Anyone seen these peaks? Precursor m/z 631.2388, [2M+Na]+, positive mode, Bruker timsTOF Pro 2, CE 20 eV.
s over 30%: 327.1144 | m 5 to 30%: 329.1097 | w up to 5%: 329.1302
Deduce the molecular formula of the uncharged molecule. C16H20N2O2S
Unsaturation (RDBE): 8
